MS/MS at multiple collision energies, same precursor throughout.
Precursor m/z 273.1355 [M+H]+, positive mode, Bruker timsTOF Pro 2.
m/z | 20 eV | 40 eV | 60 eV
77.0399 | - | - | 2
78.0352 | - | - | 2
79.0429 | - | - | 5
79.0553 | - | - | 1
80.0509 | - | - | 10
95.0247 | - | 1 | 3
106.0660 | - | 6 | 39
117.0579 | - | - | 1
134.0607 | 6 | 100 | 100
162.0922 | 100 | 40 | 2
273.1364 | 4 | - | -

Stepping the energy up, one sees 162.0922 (C10H12NO+) lose its lead to 134.0607 (C8H8NO+).
1. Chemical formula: C14H16N4O2
2. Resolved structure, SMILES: O=C(NC1CCCOC1c1ccncc1)c1cc[nH]n1
3. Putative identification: N-[(2R,3S)-2-(pyridin-4-yl)oxan-3-yl]-1H-pyrazole-3-carboxamide
